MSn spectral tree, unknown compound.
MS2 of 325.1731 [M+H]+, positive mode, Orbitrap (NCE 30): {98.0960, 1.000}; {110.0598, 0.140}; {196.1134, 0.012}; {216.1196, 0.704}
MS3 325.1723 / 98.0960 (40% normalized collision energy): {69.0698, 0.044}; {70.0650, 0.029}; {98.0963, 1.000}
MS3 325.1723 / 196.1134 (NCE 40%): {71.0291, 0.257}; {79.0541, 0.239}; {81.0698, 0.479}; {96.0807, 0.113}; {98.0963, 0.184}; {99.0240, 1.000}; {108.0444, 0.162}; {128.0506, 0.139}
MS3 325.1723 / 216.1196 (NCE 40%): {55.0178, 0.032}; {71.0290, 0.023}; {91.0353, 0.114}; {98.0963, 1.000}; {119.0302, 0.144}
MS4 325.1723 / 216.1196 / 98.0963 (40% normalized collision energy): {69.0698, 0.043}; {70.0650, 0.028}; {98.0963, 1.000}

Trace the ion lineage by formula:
C17H23F2N2O2+, minus C11H11F2NO2 gives C6H12N+
C17H23F2N2O2+, minus C6H8FNO gives C11H15FNO+
C17H23F2N2O2+, minus C6H7NO gives C11H16F2NO+, minus C5H4F2O gives C6H12N+
Predicted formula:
C17H22F2N2O2
Give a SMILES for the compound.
Cc1cnccc1OCC1CCN(C(=O)C2CC(F)(F)C2)CC1
